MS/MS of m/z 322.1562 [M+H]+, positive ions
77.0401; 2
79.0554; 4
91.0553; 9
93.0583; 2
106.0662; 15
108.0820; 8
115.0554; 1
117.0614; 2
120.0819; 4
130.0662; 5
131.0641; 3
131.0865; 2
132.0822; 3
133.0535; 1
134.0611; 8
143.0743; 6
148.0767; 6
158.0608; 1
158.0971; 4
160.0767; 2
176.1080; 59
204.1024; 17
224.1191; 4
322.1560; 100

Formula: C19H19N3O2
Fragments: 204.1024 C12H14NO2+; 176.1080 C11H14NO+; 134.0611 C8H8NO+; 106.0662 C7H8N+; 91.0553 C7H7+
Smiles: c1cccc2c1ncn2Cc1cccc(NC(=O)C2CCCO2)c1
Name: N-{3-[(1H-1,3-benzodiazol-1-yl)methyl]phenyl}oxolane-2-carboxamide
Instrument: Bruker timsTOF Pro 2
Collision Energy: 20/40/60 eV combined
Ccs: 181.7
